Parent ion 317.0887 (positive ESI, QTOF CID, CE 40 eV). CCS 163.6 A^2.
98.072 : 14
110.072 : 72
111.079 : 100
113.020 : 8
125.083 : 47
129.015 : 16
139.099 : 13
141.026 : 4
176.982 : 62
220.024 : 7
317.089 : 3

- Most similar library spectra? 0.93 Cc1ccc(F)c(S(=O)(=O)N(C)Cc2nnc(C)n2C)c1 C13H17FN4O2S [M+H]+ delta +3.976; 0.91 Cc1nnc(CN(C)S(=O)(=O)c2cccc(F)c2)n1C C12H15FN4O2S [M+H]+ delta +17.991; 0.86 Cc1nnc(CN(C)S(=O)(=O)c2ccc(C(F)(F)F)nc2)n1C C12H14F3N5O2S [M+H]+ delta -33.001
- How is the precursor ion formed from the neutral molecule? [M+H]+
- Which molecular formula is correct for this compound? C12H14F2N4O2S
- Label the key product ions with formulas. 220.024 C8H8F2NO2S+, 176.982 C6H3F2O2S+, 113.020 C6H3F2+, 110.072 C5H8N3+, 98.072 C4H8N3+
- Which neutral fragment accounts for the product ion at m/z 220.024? C4H7N3
- Candidate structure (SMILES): Cc1nnc(CN(C)S(=O)(=O)c2c(F)cccc2F)n1C
